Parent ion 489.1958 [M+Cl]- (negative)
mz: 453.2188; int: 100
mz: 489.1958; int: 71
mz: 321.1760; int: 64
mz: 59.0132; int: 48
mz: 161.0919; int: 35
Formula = C17H34N4O10
Class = Organic oxygen compounds > Organooxygen compounds > Carbohydrates and carbohydrate conjugates
Name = ribostamycin
Smiles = NCC1OC(OC2C(N)CC(N)C(O)C2OC2OC(CO)C(O)C2O)C(N)C(O)C1O
Main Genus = Streptomyces
Instrument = Orbitrap ID-X
Collision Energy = merged NCE 20/30/60
